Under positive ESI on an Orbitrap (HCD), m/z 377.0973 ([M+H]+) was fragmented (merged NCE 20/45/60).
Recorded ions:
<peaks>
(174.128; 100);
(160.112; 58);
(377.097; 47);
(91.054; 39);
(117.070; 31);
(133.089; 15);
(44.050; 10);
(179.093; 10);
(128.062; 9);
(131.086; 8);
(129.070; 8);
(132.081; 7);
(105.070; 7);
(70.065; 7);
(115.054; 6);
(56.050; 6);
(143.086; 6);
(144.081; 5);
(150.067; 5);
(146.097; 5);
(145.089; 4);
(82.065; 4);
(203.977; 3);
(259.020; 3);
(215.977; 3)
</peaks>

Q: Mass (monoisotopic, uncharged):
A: 376.0899
Q: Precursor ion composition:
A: C17H22BrN4O+
Q: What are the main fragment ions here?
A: 174.128 C12H16N+; 160.112 C11H14N+; 91.054 C7H7+
Q: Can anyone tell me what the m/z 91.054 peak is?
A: C7H7+
Q: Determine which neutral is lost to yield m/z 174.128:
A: C5H6BrN3O
Q: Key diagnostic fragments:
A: 91.054 = benzyl/tropylium
Q: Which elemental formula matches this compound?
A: C17H21BrN4O
Q: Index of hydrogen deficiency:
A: 9
Q: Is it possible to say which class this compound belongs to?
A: Phenylpiperidines
Q: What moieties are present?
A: tertiary amine, aniline nitrogen, benzene ring, piperidine, aryl bromide
Q: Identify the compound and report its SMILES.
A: CN1CC(Nc2cnn(C)c(=O)c2Br)CC(c2ccccc2)C1
